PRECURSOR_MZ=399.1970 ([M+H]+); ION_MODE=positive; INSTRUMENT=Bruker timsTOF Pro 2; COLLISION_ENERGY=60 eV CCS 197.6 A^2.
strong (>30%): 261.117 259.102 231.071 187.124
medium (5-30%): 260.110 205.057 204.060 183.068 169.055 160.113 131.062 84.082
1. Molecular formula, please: C20H26N6OS
2. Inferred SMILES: c1(CSc2nnc(N3CCCCC3)n2-c2ccccc2)noc(CC(C)C)n1
